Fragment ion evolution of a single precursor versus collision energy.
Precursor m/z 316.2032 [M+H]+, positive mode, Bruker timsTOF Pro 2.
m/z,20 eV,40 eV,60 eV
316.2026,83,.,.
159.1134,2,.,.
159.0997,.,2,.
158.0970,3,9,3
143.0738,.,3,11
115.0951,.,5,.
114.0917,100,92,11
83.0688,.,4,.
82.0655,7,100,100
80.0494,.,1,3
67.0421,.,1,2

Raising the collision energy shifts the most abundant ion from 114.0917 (C6H12NO+) to 82.0655 (C5H8N+).
FORMULA	C18H25N3O2
SMILES	COC1CC(C(=O)NCCc2c[nH]c3cccc(C)c23)N(C)C1
